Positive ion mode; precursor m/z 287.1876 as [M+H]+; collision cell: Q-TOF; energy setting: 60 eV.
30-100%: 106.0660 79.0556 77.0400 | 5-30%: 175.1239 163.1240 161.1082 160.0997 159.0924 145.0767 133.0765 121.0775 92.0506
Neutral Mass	286.1794
Precursor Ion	C16H23N4O+
Fragments	161.1082 C10H13N2+, 145.0767 C9H9N2+, 121.0775 C7H9N2+, 106.0660 C7H8N+, 77.0400 C6H5+
Formula	C16H22N4O
Rdbe	8
Groups	aniline nitrogen, urea, pyridine, pyrrolidine, alkyne
Name	3-(but-2-yn-1-yl)-1-{[6-methyl-2-(pyrrolidin-1-yl)pyridin-3-yl]methyl}urea
Smiles	CC#CCNC(=O)NCc1ccc(C)nc1N1CCCC1
